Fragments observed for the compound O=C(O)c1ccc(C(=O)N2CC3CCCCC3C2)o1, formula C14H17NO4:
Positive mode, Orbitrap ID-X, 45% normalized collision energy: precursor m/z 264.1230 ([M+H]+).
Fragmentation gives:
strong (>30%): 139.0025
medium (5-30%): 67.0541 109.1011 156.0291 168.0292 264.1227
weak (<5%): 55.0542 81.0698
